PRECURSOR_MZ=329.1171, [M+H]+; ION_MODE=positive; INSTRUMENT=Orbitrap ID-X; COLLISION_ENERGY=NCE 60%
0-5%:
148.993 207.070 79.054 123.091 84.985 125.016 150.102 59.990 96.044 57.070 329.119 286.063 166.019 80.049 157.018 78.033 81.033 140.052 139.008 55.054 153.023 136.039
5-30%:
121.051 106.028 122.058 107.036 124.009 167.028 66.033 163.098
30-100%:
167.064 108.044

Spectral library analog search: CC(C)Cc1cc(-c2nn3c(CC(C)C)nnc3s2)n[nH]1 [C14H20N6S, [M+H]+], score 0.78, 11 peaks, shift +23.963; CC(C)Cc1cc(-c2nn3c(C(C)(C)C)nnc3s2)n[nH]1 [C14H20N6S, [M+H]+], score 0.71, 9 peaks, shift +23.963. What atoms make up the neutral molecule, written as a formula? C15H16N6OS. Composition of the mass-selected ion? C15H17N6OS+. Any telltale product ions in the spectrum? 57.070 = butyl cation. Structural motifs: furan; pyrazole. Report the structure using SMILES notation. Cc1occc1-c1nnc2sc(-c3cc(CC(C)C)[nH]n3)nn12. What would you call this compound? 6-(3-isobutyl-1H-pyrazol-5-yl)-3-(2-methyl-3-furyl)[1,2,4]triazolo[3,4-b][1,3,4]thiadiazole.
